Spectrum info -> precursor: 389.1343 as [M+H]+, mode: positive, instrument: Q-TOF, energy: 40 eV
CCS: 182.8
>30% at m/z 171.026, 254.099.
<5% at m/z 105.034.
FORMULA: C17H22F2N2O4S
SMILES: O=S1(=O)CCN(C2CCN(Cc3cccc4c3OC(F)(F)O4)CC2)CC1
